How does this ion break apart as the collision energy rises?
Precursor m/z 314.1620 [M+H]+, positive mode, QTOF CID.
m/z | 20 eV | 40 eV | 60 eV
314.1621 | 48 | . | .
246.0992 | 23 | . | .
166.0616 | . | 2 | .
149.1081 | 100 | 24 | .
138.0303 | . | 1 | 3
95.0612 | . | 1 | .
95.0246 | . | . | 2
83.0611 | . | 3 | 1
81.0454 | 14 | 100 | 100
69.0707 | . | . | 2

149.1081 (C9H13N2+) dominates at low energy and 81.0454 (C4H5N2+) at high energy.
Fragments	246.0992 C11H12N5O2+, 149.1081 C9H13N2+, 81.0454 C4H5N2+
Formula	C16H19N5O2
Smiles	CCn1cc(C#N)c(=O)n(Cc2ccn(C3CCCC3)n2)c1=O
Name	3-[(1-cyclopentyl-1H-pyrazol-3-yl)methyl]-1-ethyl-2,4-dioxo-1,2,3,4-tetrahydropyrimidine-5-carbonitrile
